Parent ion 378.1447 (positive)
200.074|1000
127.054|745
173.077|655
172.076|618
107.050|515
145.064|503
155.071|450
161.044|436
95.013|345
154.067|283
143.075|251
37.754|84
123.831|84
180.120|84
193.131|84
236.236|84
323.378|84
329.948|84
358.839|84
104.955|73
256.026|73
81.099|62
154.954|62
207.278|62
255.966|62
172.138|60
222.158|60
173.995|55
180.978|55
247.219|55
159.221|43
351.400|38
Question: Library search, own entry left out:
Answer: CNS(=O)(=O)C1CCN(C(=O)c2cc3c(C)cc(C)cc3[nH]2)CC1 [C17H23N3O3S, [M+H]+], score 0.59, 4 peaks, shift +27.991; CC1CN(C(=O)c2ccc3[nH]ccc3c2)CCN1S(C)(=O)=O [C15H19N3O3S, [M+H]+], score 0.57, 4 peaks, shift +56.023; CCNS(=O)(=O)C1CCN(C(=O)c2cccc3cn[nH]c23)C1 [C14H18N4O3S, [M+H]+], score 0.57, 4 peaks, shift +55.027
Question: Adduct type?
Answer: [M+H]+
Question: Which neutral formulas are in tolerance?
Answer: C21H19N3O4 (-0.4 ppm), C14H24F4NO4P (-1.3 ppm), C16H28ClN3OS2 (+3.2 ppm); 101 CHNOPSFCl formulas within 10 ppm
Question: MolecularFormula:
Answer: C21H19N3O4
Question: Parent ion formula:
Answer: C21H20N3O4+
Question: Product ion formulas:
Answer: 172.076 C11H10NO+, 154.067 C11H8N+, 95.013 C5H3O2+
Question: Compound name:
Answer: N-(5-{[4-(carbamoylmethyl)phenyl]carbamoyl}-2-methylphenyl)furan-2-carboxamide
Question: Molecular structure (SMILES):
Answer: c1(C)ccc(C(=O)Nc2ccc(CC(N)=O)cc2)cc1NC(=O)c1ccco1
Question: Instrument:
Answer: Bruker timsTOF Pro 2
Question: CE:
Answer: 60 eV
Question: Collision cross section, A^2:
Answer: 206.8
